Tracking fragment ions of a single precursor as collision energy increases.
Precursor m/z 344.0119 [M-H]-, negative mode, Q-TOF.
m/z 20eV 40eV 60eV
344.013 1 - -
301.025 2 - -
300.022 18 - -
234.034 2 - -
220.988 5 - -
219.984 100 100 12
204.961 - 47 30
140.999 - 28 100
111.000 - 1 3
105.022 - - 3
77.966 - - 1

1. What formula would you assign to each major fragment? 300.022 C11H11ClN3O3S-, 219.984 C7H7ClNO3S-
2. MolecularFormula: C12H12ClN3O5S
3. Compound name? 3-(3-chloro-4-methoxybenzenesulfonamido)-1-methyl-1H-pyrazole-5-carboxylic acid
4. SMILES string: COc1ccc(S(=O)(=O)Nc2cc(C(=O)O)n(C)n2)cc1Cl
